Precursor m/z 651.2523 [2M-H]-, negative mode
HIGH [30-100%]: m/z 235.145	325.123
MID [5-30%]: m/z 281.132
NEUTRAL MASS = 326.1300
FORMULA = C15H22N2O4S
FRAGMENTS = 325.123 C15H21N2O4S-, 281.132 C14H21N2O2S-, 235.145 C13H19N2O2-
SMILES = O=C(NC1(C(=O)O)CCSC1)C1CC(=O)N(C2CCCC2)C1
INSTRUMENT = Bruker timsTOF Pro 2
COLLISION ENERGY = 40 eV
CCS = 263.1
